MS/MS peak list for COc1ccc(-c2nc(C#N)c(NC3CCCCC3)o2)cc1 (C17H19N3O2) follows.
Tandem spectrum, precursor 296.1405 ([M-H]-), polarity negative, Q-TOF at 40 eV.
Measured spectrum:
- intense: 146.0247, 198.0307, 213.0538
- moderate: 106.0042
Collision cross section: 180.1
